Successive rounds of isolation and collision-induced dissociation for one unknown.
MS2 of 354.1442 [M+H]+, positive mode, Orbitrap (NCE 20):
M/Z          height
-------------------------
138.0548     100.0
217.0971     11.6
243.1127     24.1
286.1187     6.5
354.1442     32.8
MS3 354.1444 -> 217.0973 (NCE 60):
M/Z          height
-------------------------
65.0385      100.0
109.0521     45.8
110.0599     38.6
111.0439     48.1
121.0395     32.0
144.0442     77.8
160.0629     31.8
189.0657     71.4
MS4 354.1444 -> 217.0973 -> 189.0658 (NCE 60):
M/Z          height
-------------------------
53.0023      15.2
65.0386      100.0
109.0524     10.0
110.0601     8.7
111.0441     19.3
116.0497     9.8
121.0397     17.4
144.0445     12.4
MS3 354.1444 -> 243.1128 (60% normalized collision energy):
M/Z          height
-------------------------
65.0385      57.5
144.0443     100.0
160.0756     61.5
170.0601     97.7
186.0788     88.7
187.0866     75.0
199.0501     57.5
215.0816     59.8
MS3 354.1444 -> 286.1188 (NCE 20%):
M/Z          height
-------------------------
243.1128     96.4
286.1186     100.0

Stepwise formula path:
C19H20N3O4+ -(C7H7NO2)-> C12H13N2O2+ -(C2H4)-> C10H9N2O2+
C19H20N3O4+ -(C5H5NO2)-> C14H15N2O2+
C19H20N3O4+ -(C4H4O)-> C15H16N3O3+
formula: C19H19N3O4
smiles: CCOc1ccc(-c2ccc(=O)n(CCNC(=O)c3ccco3)n2)cc1
